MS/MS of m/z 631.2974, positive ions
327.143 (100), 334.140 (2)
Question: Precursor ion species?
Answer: [2M+Na]+
Question: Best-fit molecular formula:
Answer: C15H20N4O3
Question: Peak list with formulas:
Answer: 327.143 C15H20N4NaO3+
Question: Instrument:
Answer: Bruker timsTOF Pro 2
Question: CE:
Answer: 20 eV
Question: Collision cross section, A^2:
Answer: 245.6
